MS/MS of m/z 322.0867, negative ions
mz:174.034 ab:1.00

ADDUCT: [M-H]-
FORMULA: C14H17N3O4S
FRAGMENTS: 174.034 C5H8N3O2S-
SMILES: Cc1c(S(=O)(=O)NCC(C(=O)O)c2ccccc2)cnn1C
INSTRUMENT: Orbitrap ID-X
COLLISION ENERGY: 15% (normalized)
